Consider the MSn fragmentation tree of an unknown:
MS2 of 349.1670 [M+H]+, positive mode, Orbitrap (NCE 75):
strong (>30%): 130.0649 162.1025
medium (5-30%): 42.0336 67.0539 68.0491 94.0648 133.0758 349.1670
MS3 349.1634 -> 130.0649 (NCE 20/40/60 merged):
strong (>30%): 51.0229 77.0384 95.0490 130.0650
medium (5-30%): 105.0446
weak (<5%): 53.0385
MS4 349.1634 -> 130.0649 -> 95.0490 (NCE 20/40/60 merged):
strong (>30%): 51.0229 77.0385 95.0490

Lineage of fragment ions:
C20H21N4O2+ -(C11H13N3O2)-> C9H8N+
Based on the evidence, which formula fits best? C20H20N4O2. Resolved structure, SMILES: c1cccc(N2C(=O)C3CN(c4cc(C)nc(C5CC5)n4)CC3C2=O)c1.
